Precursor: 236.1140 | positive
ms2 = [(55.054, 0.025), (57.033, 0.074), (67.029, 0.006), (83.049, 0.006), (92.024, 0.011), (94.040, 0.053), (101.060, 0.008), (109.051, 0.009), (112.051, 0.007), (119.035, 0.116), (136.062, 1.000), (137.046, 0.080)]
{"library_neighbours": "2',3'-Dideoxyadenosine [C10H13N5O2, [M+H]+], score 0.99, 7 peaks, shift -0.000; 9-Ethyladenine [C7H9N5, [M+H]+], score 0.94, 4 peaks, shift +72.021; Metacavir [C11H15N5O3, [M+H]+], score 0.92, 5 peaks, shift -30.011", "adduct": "[M+H]+", "neutral_mass": "235.1069", "formula": "C10H13N5O2", "fragments": "136.062 C5H6N5+, 119.035 C5H3N4+, 57.033 C3H5O+", "diagnostic_ions": "136.062 = protonated adenine", "name": "2',5'-Dideoxyadenosine", "smiles": "C1(O)CC(n2cnc3c(N)ncnc32)OC1C", "instrument": "Orbitrap ID-X", "collision_energy": "NCE 60%"}
